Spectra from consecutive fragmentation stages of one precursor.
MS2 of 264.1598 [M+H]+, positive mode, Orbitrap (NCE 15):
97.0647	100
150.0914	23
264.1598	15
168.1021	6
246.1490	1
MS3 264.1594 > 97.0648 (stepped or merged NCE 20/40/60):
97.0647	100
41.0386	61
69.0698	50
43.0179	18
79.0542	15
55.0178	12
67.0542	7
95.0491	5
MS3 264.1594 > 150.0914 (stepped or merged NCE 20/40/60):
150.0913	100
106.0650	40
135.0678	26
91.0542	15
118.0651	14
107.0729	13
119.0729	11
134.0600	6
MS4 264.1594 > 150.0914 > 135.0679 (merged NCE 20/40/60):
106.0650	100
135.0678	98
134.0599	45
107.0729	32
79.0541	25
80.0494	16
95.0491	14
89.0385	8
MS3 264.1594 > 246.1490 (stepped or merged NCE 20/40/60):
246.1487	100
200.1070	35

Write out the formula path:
C15H22NO3+ -(C9H13NO2)-> C6H9O+
C15H22NO3+ -(C6H10O2)-> C9H12NO+ -(CH3)-> C8H9NO+
C15H22NO3+ -(H2O)-> C15H20NO2+
Formula: C15H21NO3
Smiles: COc1cc(CCO)ccc1NC(=O)C1CC1(C)C
